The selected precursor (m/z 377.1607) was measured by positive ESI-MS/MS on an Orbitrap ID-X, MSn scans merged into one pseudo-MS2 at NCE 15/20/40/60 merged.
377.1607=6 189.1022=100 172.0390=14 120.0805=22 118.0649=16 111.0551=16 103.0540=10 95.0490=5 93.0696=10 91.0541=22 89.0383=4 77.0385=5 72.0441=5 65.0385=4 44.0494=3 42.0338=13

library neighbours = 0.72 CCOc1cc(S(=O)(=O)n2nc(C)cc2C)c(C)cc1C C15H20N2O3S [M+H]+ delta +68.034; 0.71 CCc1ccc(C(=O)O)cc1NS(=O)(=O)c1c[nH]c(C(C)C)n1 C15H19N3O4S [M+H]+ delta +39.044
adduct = [M+H-H2O]+
formula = C21H22N4O4
fragments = 189.1022 C11H13N2O+, 172.0390 C10H6NO2+, 120.0805 C8H10N+, 118.0649 C8H8N+, 111.0551 C5H7N2O+, 93.0696 C7H9+, 91.0541 C7H7+, 42.0338 C2H4N+
diagnostic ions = 77.0385 = phenyl
rdbe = 13
smiles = Cn1cc2c(n1)C(O)CC1(CCN(C(=O)c3ccc(-c4cnco4)cc3)CC1)O2
